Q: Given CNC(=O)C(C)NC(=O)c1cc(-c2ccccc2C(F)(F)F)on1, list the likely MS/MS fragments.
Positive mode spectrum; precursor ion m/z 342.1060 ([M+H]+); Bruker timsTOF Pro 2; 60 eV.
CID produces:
mz:
126.0280 134.0406 144.0252 145.0267 154.0235 157.0266 164.0317 173.0217 176.0308 182.0348 184.0377 240.0278
INTENSITY:
9 23 3 46 2 3 14 100 3 15 18 42
label:
- - - [C7H4F3+] - - - - [C10H4F2N+] - [C9H5F3N+] [C11H5F3NO2+]
CCS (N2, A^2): 177.2
